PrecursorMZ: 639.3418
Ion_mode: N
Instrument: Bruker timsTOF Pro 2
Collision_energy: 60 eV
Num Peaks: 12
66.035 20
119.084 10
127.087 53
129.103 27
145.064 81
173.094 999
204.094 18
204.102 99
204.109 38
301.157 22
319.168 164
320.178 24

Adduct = [2M-H]-
Formula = C17H24N2O4
Smiles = Cc1ccc(C)cc1CC(=O)N1CC(O)C(N(C)CC(=O)O)C1
